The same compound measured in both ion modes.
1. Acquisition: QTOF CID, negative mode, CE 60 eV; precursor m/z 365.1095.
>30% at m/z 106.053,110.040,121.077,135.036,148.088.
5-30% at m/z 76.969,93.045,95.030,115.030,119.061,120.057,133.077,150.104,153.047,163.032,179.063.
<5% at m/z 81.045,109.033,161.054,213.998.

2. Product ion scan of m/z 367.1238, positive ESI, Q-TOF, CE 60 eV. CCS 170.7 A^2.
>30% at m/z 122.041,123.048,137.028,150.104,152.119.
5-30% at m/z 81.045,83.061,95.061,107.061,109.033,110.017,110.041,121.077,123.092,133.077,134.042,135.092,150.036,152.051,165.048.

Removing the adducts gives 366.1168 from 365.1095 as [M-H]-, 366.1165 from 367.1238 as [M+H]+.
Q: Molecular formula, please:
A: C16H19FN4O3S
Q: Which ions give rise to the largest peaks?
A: from the [M-H]- precursor, 150.104 C8H12N3-, 148.088 C8H10N3-, 135.036 C7H4FN2-, 121.077 C7H9N2-, 119.061 C7H7N2-
Q: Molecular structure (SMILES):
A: CS(=O)(=O)Nc1ccc(F)cc1C(=O)N1CCCC(c2ccn[nH]2)C1
